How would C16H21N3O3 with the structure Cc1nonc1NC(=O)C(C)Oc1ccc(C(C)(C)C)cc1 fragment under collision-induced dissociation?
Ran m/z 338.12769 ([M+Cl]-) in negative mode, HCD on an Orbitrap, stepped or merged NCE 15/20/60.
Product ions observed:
  41.99797 10 "CNO-"
  67.02949 3 "C3H3N2-"
  111.01938 18 "C4H3N2O2-"
  133.06504 2
  149.09626 45
  261.12424 4
  302.15097 100 "C16H20N3O3-"
